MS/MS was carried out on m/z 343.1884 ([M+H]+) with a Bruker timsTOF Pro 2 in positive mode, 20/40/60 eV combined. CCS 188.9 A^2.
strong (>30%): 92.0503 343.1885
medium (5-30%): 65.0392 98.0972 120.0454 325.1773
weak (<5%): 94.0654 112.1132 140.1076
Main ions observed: 325.1773 C17H21N6O+; 120.0454 C7H6NO+; 98.0972 C6H12N+; 92.0503 C6H6N+; 65.0392 C5H5+
Can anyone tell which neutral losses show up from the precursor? H2O (water) to 325.1773
Which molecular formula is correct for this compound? C17H22N6O2
Functional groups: amide; pyridine
What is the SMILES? Cc1cccc(C(=O)Nc2ncn(CC(=O)N3CCCCCC3)n2)n1
Compound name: N-{1-[2-(azepan-1-yl)-2-oxoethyl]-1H-1,2,4-triazol-3-yl}-6-methylpyridine-2-carboxamide
